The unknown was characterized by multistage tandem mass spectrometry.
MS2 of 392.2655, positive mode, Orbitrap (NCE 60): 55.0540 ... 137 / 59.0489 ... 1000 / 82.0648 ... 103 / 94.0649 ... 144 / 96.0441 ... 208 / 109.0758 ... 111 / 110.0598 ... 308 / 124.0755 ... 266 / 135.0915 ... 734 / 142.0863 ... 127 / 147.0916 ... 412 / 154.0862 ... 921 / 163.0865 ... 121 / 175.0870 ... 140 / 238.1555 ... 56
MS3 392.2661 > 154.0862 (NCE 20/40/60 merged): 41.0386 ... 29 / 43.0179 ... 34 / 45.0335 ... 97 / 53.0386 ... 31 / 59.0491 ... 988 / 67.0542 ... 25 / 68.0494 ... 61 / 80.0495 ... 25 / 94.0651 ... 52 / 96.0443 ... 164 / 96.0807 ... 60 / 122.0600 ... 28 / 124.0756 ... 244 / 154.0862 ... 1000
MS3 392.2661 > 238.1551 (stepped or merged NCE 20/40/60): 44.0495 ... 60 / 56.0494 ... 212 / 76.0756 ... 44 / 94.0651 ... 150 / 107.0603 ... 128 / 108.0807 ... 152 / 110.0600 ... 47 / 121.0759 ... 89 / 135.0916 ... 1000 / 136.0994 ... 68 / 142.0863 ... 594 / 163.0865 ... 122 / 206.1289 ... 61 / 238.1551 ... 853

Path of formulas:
C20H34N5O3+ -(C12H22N4O)-> C8H12NO2+
C20H34N5O3+ -(C8H14N2O)-> C12H20N3O2+
1. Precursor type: [M+H]+
2. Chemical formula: C20H33N5O3
3. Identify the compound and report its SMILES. n1cc(C2C(CNC(=O)N3CC(C)(CC)C3)CC(=O)N2CCOC)c(C)n1C
